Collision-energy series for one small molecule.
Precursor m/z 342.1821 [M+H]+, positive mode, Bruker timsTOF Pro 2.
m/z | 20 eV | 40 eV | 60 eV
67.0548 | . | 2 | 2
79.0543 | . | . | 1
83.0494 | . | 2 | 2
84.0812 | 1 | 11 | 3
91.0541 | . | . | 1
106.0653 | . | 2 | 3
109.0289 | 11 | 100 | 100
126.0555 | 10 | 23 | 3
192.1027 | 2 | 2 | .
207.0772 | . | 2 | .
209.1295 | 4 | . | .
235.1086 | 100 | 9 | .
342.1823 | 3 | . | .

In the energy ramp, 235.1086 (C12H15N2O3+) starts as the base peak and 109.0289 (C6H5O2+) ends as it.
Formula: C19H23N3O3
Smiles: Cc1ccc(NC(=O)N2CCC(NC(=O)c3ccc(C)o3)CC2)cc1
